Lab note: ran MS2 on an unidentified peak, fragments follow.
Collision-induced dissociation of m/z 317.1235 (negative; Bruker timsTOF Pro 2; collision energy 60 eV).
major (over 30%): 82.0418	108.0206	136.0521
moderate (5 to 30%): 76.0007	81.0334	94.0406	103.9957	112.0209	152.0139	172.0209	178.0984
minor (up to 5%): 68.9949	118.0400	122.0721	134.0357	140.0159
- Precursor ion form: [M-H]-
- Fragment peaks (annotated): 136.0521 C6H6N3O-, 112.0209 C5H3FNO-, 108.0206 C4H2N3O-
- m/z 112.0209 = C5H3FNO-
- Which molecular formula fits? C13H17F3N4O2
- how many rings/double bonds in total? 6
- Please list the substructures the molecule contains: amide, lactam, pyrazole, trifluoromethyl
- Which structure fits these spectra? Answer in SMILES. CC(C)n1nccc1NC(=O)C1CC(=O)N(CC(F)(F)F)C1
- Putative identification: 5-oxo-N-[1-(propan-2-yl)-1H-pyrazol-5-yl]-1-(2,2,2-trifluoroethyl)pyrrolidine-3-carboxamide
